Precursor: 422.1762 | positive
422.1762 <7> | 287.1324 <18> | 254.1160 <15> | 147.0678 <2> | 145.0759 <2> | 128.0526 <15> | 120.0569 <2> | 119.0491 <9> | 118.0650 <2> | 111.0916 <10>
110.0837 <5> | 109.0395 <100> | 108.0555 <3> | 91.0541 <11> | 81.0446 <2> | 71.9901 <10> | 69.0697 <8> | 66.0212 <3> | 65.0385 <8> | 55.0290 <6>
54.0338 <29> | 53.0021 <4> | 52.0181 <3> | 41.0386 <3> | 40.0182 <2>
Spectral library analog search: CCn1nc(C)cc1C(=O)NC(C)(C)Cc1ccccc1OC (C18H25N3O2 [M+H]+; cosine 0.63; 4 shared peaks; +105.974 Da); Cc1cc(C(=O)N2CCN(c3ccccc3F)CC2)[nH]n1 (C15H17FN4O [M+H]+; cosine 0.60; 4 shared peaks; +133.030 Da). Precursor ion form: [M+H]+. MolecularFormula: C21H23N7OS. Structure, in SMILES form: Cc1cccc(-c2nc3sc(N4CCCCC4)nn3c2NC(=O)c2ccnn2C)c1. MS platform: Orbitrap ID-X, MSn scans merged into one pseudo-MS2. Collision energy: stepped or merged NCE 20/40/45/60.
